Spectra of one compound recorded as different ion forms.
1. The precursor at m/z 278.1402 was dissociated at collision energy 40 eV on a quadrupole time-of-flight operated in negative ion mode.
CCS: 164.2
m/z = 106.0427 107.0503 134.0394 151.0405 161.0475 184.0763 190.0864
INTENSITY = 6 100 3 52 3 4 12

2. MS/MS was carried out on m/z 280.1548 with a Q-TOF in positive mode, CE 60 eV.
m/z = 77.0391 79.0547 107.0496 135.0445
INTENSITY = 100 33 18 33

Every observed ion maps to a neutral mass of 279.1475 from 278.1402 as [M-H]-, 279.1475 from 280.1548 as [M+H]+.
State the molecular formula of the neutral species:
C15H21NO4
Main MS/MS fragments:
from the [M-H]- precursor, 190.0864 C11H12NO2-, 184.0763 C12H10NO-, 134.0394 C8H6O2-, 107.0503 C7H7O-, 106.0427 C7H6O-
Annotation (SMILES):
COCC1CN(C(=O)c2cccc(C)c2O)CC(C)O1
